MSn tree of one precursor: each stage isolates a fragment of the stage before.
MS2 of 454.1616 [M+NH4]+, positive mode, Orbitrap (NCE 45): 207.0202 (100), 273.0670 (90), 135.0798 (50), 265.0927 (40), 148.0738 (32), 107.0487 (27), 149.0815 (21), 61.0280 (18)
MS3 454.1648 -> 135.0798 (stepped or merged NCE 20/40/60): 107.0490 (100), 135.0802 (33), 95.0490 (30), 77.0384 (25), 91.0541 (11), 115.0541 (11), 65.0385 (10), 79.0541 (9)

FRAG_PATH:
C22H29ClNO7+ -(C13H18ClNO6)-> C9H11O+
{"formula": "C22H25ClO7", "smiles": "CCOc1ccc(Cc2cc(C34OCC(CO)(O3)C(O)C(O)C4O)ccc2Cl)cc1", "name": "Ertugliflozin"}
